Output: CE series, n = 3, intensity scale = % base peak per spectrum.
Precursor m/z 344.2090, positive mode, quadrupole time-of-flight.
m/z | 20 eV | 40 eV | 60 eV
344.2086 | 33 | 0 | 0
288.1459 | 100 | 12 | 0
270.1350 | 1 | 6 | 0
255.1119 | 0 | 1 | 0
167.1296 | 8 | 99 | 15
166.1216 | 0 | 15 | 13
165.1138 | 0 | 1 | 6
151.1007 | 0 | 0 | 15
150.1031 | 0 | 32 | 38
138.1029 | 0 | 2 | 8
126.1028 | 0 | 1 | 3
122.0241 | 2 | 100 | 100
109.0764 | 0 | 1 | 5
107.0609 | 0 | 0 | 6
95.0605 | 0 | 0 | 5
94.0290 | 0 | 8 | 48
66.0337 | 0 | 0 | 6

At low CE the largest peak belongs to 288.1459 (C14H18N5O2+); by high CE, 122.0241 (C6H4NO2+) is largest.
- How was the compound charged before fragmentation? [M+H]+
- Best-fit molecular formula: C18H25N5O2
- What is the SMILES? CN(C)c1nc(C)cc(CNC(=O)c2ccc(OC(C)(C)C)nc2)n1
